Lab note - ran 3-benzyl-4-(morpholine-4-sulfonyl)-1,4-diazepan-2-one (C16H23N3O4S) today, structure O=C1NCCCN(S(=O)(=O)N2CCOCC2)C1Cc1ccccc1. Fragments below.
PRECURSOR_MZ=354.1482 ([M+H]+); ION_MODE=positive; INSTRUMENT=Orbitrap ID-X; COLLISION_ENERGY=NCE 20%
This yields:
88.0756 2, 91.0543 6, 175.1231 56, 187.1232 3, 203.1180 10, 239.0851 100, 326.1535 25, 354.1484 3
